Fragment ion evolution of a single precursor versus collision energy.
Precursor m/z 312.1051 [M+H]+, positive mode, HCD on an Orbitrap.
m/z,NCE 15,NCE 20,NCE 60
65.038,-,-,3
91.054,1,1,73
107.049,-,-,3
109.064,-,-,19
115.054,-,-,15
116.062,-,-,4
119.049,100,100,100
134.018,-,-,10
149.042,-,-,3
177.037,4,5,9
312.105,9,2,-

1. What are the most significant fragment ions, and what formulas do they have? 134.018 C8H6S+; 119.049 C8H7O+; 91.054 C7H7+
2. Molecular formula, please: C18H17NO2S
3. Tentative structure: Cc1ccccc1C(=O)NCCc1ccc(-c2ccoc2)s1
